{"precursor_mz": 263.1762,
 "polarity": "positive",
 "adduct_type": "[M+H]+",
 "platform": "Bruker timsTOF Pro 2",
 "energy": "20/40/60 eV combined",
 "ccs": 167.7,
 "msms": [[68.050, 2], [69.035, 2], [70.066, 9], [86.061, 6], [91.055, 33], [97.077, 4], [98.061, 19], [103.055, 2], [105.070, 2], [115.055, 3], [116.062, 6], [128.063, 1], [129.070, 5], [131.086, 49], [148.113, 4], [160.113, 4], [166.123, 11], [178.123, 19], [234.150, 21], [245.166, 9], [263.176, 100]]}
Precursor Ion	C15H23N2O2+
Fragments	234.150 C14H20NO2+, 131.086 C10H11+, 91.055 C7H7+
Formula	C15H22N2O2
Groups	amide; alcohol; secondary amine; benzene ring; pyrrolidine
Smiles	C1CC(C(=O)NCC(CCO)c2ccccc2)CN1
